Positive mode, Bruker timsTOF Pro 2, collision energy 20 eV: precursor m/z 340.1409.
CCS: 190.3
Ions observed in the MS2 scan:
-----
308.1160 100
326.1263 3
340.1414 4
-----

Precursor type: [M+H]+
Can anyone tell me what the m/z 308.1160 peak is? C16H14N5O2+
MolecularFormula: C17H17N5O3
Total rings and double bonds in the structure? 12
Substructures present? ester, amide, methoxy, benzene ring, pyrazole
Structural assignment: CCn1cc(NC(=O)c2cc(C(=O)OC)nn2-c2ccccc2)cn1
